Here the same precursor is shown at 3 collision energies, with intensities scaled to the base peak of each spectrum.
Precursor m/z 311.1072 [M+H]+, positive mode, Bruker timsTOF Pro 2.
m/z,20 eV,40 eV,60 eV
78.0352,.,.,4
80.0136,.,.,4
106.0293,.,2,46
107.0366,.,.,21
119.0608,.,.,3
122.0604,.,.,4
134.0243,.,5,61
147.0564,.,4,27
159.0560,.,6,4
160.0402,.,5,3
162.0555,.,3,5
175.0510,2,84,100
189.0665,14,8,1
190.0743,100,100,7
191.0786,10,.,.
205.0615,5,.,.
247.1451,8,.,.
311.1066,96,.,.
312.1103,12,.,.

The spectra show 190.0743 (C10H10N2O2+) as the strongest signal at low energy, with 175.0510 (C9H7N2O2+) taking its place at high energy.
{"fragments": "190.0743 C10H10N2O2+, 189.0665 C10H9N2O2+, 175.0510 C9H7N2O2+, 147.0564 C8H7N2O+", "formula": "C14H18N2O4S", "name": "2-[(butane-1-sulfonyl)methyl]-6-methoxy-3,4-dihydroquinazolin-4-one", "smiles": "CCCCS(=O)(=O)Cc1nc2ccc(OC)cc2c(=O)[nH]1"}
